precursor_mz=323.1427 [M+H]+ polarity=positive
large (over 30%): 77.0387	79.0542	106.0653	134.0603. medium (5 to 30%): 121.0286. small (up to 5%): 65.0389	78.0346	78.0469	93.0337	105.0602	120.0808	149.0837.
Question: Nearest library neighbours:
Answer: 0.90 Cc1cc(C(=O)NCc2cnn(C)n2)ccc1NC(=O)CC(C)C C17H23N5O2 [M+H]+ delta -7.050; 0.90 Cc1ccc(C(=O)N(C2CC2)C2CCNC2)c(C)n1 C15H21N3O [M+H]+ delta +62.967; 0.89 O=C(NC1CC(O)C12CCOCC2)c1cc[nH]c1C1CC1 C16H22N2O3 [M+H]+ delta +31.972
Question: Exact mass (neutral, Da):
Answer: 322.1351
Question: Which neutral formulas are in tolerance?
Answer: C16H22N2O3S (+1.0 ppm), C9H19FN8O2S (+5.8 ppm), C16H25ClF2S (+6.4 ppm); 45 CHNOPSFCl formulas within 10 ppm
Question: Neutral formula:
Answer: C16H22N2O3S
Question: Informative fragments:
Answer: 77.0387 = phenyl
Question: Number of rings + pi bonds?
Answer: 7
Question: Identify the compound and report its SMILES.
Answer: CC(=O)N(C)c1ccc(C(=O)N2CC(C)S(=O)C(C)C2)cc1
Question: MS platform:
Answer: Bruker timsTOF Pro 2
Question: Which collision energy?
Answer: 60 eV
Question: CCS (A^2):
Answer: 178.6
